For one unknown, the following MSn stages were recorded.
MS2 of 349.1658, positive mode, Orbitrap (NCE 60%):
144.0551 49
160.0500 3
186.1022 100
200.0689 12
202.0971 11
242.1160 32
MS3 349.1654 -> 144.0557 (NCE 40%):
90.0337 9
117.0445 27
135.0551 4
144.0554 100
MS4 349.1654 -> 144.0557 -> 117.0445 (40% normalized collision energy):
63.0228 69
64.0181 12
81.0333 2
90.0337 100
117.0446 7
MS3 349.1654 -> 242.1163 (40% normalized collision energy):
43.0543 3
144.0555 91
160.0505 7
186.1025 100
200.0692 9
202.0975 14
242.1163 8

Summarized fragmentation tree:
C20H21N4O2+ -(C7H7O)-> C13H14N4O+
Adduct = [M+H]+
Formula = C20H20N4O2
Name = 5-{5-[(3-METHYLPHENOXY)METHYL]-1,2,4-OXADIAZOL-3-YL}-1-PROPYL-1H-1,3-BENZODIAZOLE
Smiles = CCCn1cnc2cc(-c3noc(COc4cccc(C)c4)n3)ccc21
